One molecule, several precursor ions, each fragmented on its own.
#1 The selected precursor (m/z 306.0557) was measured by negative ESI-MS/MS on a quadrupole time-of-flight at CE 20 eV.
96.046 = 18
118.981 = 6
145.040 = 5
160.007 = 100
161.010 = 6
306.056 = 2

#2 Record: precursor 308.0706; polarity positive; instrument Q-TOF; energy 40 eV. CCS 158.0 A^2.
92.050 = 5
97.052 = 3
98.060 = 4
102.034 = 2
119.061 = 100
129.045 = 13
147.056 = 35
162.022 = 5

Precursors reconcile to 307.0630 from 306.0557 as [M-H]-; 307.0633 from 308.0706 as [M+H]+.
- Give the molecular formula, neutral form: C13H13N3O4S
- Annotate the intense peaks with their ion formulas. from the [M-H]- precursor, 160.007 C5H6NO3S-; 145.040 C8H5N2O-; 96.046 C5H6NO-
- What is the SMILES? Cc1noc(C)c1S(=O)(=O)N1CC(=O)Nc2ccccc21
